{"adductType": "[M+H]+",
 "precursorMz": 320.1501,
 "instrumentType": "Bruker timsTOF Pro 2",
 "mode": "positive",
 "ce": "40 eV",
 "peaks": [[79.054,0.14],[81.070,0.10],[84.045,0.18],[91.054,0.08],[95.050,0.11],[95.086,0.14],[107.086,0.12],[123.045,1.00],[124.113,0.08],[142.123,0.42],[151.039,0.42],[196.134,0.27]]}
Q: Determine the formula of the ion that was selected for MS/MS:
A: C17H22NO5+
Q: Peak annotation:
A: 151.039 C8H7O3+; 142.123 C8H16NO+; 123.045 C7H7O2+
Q: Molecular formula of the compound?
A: C17H21NO5
Q: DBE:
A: 8
Q: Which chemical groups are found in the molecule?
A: amide, phenol, benzene ring
Q: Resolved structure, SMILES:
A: O=C(C1COc2ccc(O)cc2O1)N1CC(C2CCOCC2)C1
Q: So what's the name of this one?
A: 3-[3-(oxan-4-yl)azetidine-1-carbonyl]-2,3-dihydro-1,4-benzodioxin-6-ol
